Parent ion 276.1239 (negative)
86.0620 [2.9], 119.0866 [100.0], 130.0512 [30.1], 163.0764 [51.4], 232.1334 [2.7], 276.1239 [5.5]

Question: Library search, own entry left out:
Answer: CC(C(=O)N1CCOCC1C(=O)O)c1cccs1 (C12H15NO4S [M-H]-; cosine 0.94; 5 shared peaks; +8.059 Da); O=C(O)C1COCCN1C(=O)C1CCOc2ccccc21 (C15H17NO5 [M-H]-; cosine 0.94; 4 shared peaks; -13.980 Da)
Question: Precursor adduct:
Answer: [M-H]-
Question: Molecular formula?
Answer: C15H19NO4
Question: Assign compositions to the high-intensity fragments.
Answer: 130.0512 C5H8NO3-, 119.0866 C9H11-
Question: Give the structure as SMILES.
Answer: CCC(C(=O)N1CCOCC1C(=O)O)c1ccccc1
Question: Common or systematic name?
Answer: 4-(2-phenylbutanoyl)morpholine-3-carboxylic acid
Question: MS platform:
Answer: Bruker timsTOF Pro 2
Question: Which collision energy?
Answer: 20/40/60 eV combined
Question: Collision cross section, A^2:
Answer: 166.9
